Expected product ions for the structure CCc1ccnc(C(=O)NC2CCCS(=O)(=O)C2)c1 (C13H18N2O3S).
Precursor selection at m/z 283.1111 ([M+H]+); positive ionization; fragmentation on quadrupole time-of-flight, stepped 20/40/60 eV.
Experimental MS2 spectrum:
# S, > 30 %
283.112 [C13H19N2O3S+], 106.066 [C7H8N+]
# M, 5–30 %
265.101 [C13H17N2O2S+], 134.061 [C8H8NO+], 133.077 [C8H9N2+], 133.032 [C5H9O2S+], 79.055, 77.039 [C6H5+]
# W, ≤ 5 %
124.076, 121.090, 118.053 [C7H6N2+]
CCS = 166.3
